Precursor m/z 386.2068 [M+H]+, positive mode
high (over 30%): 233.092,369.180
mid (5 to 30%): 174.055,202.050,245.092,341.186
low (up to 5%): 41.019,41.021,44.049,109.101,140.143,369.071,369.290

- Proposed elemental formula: C21H27N3O4
- Exercise: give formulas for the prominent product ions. 369.180 C21H25N2O4+; 341.186 C20H25N2O3+; 245.092 C13H13N2O3+; 233.092 C12H13N2O3+; 202.050 C11H8NO3+; 174.055 C10H8NO2+
- Compute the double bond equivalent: 10
- Molecular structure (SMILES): Cc1ccc2c(c1)C(=O)N(CC(=O)N(CCC1CCCCC1)CC(N)=O)C2=O
- MS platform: Orbitrap ID-X
- Energy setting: NCE 15
